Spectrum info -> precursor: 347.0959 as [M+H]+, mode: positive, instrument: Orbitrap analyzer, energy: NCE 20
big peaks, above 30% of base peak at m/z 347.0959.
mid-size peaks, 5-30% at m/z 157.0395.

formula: C19H14N4OS
groups: benzene ring, furan
smiles: c1ccccc1CCc1nnc2sc(-c3cc4ccccc4o3)nn12
name: 6-(1-benzofuran-2-yl)-3-(2-phenylethyl)[1,2,4]triazolo[3,4-b][1,3,4]thiadiazole
